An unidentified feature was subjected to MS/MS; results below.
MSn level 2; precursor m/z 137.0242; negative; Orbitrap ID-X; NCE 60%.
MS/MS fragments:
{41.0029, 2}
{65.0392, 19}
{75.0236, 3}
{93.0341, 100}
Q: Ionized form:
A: [M-H]-
Q: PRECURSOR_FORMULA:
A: C7H5O3-
Q: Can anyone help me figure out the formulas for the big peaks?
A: 93.0341 C6H5O-; 65.0392 C5H5-
Q: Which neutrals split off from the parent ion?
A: CO2 (carbon dioxide) to 93.0341
Q: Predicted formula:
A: C7H6O3
Q: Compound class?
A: Benzoic acids and derivatives
Q: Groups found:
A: carboxylic acid, phenol, benzene ring
Q: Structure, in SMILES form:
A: O=C(O)c1ccc(O)cc1
Q: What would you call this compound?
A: 4-HYDROXYBENZOIC ACID
Q: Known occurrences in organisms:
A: Lithospermum erythrorhizon, Olea europaea and 248 more
